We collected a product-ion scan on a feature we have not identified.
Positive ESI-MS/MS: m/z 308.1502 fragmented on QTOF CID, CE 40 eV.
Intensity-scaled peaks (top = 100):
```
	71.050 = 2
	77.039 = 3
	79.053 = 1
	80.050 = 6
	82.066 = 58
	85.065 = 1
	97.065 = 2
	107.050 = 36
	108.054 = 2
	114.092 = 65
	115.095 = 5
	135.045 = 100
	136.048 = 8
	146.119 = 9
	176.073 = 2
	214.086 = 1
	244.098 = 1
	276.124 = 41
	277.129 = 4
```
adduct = [M+H]+
neutral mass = 307.1420
precursor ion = C16H22NO5+
fragments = 276.124 C15H18NO4+, 135.045 C8H7O2+, 114.092 C6H12NO+, 107.050 C7H7O+, 82.066 C5H8N+
neutral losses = CH4O (methanol) to 276.124
diagnostic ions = 77.039 = phenyl
formula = C16H21NO5
rdbe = 7
groups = carboxylic acid, amide, methoxy, benzene ring, pyrrolidine
smiles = COCC1CC(OC)CN1C(=O)Cc1ccc(C(=O)O)cc1
